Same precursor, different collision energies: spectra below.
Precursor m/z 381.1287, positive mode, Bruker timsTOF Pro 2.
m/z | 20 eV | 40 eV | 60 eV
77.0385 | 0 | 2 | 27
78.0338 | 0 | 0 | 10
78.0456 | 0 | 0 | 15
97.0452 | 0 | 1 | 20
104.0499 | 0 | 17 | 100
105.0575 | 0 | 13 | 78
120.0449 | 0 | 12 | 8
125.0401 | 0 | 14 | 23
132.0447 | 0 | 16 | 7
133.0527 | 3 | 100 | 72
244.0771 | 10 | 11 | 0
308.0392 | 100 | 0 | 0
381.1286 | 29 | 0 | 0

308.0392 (C14H11FNO4S+) is most intense at low collision energy but is overtaken by 104.0499 (C7H6N+) at high collision energy.
{"adduct": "[M+H]+", "formula": "C18H21FN2O4S", "smiles": "CCN(CC)S(=O)(=O)c1ccc(NC(=O)COc2ccccc2F)cc1", "name": "N-[4-(diethylsulfamoyl)phenyl]-2-(2-fluorophenoxy)acetamide"}
